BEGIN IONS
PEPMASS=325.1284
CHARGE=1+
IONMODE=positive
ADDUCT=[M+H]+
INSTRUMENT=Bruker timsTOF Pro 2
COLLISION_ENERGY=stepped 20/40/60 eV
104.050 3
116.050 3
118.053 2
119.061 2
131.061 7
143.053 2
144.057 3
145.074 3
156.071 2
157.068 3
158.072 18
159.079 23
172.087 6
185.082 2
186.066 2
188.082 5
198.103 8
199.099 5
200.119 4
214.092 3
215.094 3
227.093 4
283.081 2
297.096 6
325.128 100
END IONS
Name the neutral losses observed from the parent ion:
C2H4 (ethylene) to 297.096
What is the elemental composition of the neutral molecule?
C15H15F3N4O
Write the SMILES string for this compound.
Cn1cc(-c2cncc(C(=O)N(CC(F)(F)F)C3CC3)c2)cn1
